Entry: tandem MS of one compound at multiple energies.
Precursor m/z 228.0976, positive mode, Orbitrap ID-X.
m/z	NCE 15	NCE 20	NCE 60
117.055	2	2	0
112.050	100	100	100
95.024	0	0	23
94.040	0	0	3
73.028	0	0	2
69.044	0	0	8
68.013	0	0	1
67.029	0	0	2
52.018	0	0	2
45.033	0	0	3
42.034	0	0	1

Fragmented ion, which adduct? [M+H]+
MS2 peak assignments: 112.050 C4H6N3O+, 95.024 C4H3N2O+
Formula: C9H13N3O4
Inferred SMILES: Nc1ccn(C2CC(O)C(CO)O2)c(=O)n1
